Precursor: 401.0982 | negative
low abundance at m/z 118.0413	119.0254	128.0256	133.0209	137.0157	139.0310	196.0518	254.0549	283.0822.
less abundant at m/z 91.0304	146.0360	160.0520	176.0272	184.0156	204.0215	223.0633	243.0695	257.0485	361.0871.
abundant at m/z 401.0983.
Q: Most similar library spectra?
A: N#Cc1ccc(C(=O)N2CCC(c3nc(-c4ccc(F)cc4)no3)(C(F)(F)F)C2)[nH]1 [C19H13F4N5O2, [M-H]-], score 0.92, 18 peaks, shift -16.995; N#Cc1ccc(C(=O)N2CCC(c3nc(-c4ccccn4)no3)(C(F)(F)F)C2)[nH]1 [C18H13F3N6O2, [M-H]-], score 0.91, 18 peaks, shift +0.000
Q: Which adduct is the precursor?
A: [M-H]-
Q: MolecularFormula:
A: C18H13F3N6O2
Q: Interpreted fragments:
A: 361.0871 C18H10FN6O2-; 283.0822 C12H10F3N4O-; 196.0518 C11H6N3O-; 160.0520 C8H6N3O-; 146.0360 C7H4N3O-; 91.0304 C5H3N2-
Q: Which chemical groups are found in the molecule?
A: amide, nitrile, pyridine, pyrrolidine, trifluoromethyl
Q: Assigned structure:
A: c1(C(=O)N2CCC(c3nc(-c4cccnc4)no3)(C(F)(F)F)C2)ccc(C#N)[nH]1
Q: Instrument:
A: Bruker timsTOF Pro 2
Q: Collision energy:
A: stepped 20/40/60 eV
Q: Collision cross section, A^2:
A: 187.7
